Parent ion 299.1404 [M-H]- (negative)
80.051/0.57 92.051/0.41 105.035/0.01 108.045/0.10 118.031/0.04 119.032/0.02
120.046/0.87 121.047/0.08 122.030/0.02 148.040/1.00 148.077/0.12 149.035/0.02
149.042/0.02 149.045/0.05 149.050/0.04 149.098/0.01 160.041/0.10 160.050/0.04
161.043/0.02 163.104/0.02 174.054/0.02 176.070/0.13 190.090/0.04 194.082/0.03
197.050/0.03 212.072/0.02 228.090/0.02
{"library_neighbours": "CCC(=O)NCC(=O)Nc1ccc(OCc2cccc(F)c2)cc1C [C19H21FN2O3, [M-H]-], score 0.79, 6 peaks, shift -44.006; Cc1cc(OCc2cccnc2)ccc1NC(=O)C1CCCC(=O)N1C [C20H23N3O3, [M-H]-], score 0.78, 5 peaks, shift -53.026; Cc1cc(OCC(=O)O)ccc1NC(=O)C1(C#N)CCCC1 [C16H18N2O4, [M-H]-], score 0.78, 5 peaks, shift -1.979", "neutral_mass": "300.1474", "formula": "C17H20N2O3", "smiles": "Cc1cc(O)c(C(C)C)cc1NC(=O)c1ccn(C)c(=O)c1", "instrument": "Bruker timsTOF Pro 2", "collision_energy": "60 eV", "ccs": "180.7"}
